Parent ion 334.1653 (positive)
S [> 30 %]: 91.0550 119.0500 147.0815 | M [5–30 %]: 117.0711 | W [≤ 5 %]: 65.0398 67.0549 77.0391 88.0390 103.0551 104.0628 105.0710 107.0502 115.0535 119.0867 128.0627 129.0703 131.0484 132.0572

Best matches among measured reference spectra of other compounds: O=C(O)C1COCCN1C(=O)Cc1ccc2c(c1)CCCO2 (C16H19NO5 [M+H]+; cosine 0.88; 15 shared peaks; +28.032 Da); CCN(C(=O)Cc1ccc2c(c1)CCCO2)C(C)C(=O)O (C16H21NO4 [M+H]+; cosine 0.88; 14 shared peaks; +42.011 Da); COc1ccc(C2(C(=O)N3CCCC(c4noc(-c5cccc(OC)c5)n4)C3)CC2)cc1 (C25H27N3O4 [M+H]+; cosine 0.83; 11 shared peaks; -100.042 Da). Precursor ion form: [M+H]+. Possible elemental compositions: C14H19F4N5 (+1.1 ppm), C18H23NO5 (+1.2 ppm), C19H27NS2 (-1.4 ppm), C16H20FN5O2 (-6.2 ppm), C8H22ClF2N9O (-7.1 ppm); 39 CHNOPSFCl formulas within 10 ppm. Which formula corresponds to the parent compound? C18H23NO5. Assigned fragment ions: 147.0815 C10H11O+, 119.0867 C9H11+, 119.0500 C8H7O+, 117.0711 C9H9+, 91.0550 C7H7+. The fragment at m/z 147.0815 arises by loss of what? C8H13NO4. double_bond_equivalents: 8. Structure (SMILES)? O=C(O)CN(C(=O)Cc1ccc2c(c1)CCCO2)C1CCOCC1. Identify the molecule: 2-[2-(3,4-dihydro-2H-1-benzopyran-6-yl)-N-(oxan-4-yl)acetamido]acetic acid. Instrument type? Bruker timsTOF Pro 2. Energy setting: 60 eV. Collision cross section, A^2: 182.8.
